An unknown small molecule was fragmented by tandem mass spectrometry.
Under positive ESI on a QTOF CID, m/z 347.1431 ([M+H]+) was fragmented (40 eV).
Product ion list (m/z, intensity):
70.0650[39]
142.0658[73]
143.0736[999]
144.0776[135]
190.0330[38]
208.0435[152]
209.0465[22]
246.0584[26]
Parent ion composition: C18H23N2O3S+. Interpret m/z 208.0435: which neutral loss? C8H13NO. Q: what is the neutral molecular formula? C18H22N2O3S. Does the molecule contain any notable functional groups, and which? sulfonamide, benzene ring, pyridine. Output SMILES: c12ncccc1c(S(=O)(=O)N(CC1CCOC1)C1CC1)ccc2C.
